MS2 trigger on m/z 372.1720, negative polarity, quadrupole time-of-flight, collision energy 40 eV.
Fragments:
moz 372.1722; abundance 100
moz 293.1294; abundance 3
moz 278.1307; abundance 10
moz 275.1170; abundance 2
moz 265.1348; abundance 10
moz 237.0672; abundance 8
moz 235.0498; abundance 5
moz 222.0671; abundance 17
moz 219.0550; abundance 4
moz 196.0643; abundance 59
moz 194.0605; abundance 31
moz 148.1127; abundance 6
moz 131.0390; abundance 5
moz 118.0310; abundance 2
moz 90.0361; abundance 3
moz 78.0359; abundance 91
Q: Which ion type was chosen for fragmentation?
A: [M-H]-
Q: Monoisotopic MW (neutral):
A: 373.1790
Q: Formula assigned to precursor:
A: C23H22N3O2-
Q: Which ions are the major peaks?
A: 278.1307 C17H16N3O-, 265.1348 C17H17N2O-, 237.0672 C14H9N2O2-, 222.0671 C13H8N3O-, 196.0643 C12H8N2O-, 194.0605 C13H8NO-, 148.1127 C10H14N-, 78.0359 C5H4N-
Q: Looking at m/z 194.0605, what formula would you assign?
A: C13H8NO-
Q: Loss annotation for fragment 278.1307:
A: C6H6O
Q: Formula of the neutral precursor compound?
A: C23H23N3O2
Q: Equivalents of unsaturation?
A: 14
Q: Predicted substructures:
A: amide, benzene ring, pyridine
Q: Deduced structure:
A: CCCCN(C(=O)c1cccc(NC(=O)c2ccncc2)c1)c1ccccc1
Q: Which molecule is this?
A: N-{3-[butyl(phenyl)carbamoyl]phenyl}pyridine-4-carboxamide
